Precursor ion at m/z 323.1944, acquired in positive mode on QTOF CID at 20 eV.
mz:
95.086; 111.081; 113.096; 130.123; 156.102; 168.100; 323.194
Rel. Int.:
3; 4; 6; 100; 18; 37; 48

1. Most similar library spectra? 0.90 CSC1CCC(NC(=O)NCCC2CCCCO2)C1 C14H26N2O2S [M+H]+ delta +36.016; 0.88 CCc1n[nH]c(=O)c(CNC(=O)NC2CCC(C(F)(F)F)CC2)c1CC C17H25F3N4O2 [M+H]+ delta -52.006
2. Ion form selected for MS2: [M+H]+
3. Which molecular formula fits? C15H25F3N2O2
4. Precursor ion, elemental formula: C15H26F3N2O2+
5. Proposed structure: O=C(NCCC1CCCCO1)NC1CCC(C(F)(F)F)CC1
